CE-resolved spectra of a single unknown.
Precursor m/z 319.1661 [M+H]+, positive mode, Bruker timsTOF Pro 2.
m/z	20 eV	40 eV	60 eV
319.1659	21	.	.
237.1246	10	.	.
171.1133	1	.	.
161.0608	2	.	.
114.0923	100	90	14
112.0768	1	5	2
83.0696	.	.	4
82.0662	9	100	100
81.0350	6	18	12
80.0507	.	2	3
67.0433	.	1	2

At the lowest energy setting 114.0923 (C6H12NO+) is the base peak; at the highest, 82.0662 (C5H8N+) is.
formula: C17H22N2O4
smiles: COC1CC(C(=O)N(Cc2ccco2)Cc2ccco2)N(C)C1
